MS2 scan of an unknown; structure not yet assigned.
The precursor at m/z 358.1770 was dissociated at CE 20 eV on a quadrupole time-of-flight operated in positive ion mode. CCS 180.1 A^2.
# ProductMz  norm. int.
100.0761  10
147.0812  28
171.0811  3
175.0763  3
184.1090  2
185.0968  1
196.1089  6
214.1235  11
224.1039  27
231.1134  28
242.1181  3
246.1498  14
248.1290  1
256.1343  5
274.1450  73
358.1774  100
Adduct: [M+H]+
Neutral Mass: 357.1689
Formula: C19H23N3O4
Rdbe: 10
Smiles: COC1CC(c2nnc(C)o2)N(C(=O)COc2ccc3c(c2)CCC3)C1
